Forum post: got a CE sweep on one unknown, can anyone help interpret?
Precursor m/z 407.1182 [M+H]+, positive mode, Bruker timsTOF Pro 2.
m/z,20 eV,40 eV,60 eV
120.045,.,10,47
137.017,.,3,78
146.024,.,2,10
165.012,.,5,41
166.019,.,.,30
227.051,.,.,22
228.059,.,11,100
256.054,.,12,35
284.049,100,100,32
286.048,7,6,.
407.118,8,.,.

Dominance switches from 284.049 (C14H10N3O2S+) to 228.059 (C12H10N3S+) across the collision energy range.
Formula	C21H18N4O3S
Smiles	c1(=O)cc(CNc2ccc(C(=O)Nc3ccc(OC)cc3)cc2)nc2sccn12
